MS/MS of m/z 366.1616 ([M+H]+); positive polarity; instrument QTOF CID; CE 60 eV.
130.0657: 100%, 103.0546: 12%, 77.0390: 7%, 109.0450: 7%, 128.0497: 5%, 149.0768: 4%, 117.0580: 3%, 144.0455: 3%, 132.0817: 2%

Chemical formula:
C21H20FN3O2
Structure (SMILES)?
NC(=O)c1cn(CC(=O)N2CCC(c3cccc(F)c3)C2)c2ccccc12
